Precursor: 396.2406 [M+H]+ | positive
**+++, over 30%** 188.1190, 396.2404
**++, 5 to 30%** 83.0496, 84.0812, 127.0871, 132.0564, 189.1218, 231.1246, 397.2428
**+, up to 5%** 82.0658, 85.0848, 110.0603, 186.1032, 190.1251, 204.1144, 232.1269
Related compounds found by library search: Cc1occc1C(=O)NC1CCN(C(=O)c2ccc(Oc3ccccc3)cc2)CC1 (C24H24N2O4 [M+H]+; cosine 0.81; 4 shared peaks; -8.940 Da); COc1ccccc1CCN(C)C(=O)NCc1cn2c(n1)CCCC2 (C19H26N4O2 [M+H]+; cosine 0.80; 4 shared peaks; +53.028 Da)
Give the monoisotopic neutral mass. 395.2321
Neutral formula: C22H29N5O2
Do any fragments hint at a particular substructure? 84.0812 = tetrahydropyridinium (piperidine type)
Enter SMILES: CC1CC1C(=O)N1CCCCC1c1nc(-c2ccnc(N3CCCCC3)c2)no1
Instrument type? Bruker timsTOF Pro 2
CE: 40 eV
CCS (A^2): 210.1
